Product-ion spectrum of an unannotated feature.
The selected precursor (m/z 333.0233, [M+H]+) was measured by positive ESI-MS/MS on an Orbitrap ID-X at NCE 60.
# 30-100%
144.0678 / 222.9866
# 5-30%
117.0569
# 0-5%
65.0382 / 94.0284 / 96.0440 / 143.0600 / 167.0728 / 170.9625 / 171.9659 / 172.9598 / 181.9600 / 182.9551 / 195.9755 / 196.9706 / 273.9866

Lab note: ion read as [M+H]+, so M = 333.0233 - 1.0073 = 332.0160 Da.
Allowing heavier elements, C15H13BrN2O2 fits at 0.0 ppm (RDBE 10).
Here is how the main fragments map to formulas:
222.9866 C9H8BrN2+, loss of C6H6O2
195.9755 C8H7BrN+, loss of C7H7NO2
167.0728 C12H9N+, loss of C3H5BrNO2
144.0678 C9H8N2+, loss of C6H6BrO2
117.0569 C8H7N+, loss of C7H7BrNO2
65.0382 C5H5+, loss of C10H9BrN2O2
Portions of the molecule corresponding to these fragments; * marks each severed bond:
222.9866 *C1CC(c2ccc(Br)cc2)=NN1*
195.9755 *CC(=N*)c1ccc(Br)cc1
Candidate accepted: CC(=O)N1N=C(c2ccc(Br)cc2)CC1c1ccco1, C15H13BrN2O2.
